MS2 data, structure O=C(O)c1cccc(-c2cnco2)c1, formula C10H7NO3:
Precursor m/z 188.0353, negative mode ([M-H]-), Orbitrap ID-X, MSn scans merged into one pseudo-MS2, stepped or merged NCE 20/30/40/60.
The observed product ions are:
41.9982	23
65.9984	132
102.0347	87
115.0427	39
116.0504	999
144.0451	847
188.0345	117
